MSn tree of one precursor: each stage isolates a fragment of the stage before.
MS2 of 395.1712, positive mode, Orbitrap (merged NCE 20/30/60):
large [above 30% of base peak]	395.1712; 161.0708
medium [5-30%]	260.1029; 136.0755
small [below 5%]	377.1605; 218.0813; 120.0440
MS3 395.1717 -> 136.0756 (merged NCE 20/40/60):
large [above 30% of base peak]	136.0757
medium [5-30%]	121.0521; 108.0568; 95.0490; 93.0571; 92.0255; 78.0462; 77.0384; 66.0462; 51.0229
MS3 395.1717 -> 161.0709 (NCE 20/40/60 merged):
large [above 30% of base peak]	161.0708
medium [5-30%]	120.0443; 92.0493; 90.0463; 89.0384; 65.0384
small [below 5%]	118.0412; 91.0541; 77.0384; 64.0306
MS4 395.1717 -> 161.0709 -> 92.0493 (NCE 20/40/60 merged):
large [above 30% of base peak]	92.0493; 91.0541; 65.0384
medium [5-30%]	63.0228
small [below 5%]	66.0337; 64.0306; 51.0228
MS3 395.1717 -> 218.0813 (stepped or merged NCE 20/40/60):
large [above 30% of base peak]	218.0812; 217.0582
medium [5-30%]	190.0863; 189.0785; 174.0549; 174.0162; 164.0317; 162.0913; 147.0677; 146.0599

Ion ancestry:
C21H23N4O4+ -(C13H13N3O3)-> C8H10NO+
C21H23N4O4+ -(C12H14N2O3)-> C9H9N2O+ -(C3H3NO)-> C6H6N+
C21H23N4O4+ -(C9H11N3O)-> C12H12NO3+
How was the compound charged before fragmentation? [M+H]+
From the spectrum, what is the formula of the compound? C21H22N4O4
Best-matching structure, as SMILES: C(=O)(NCc1cc(-c2ccco2)n(C)n1)C1CC(=O)N(c2cccc(OC)c2)C1
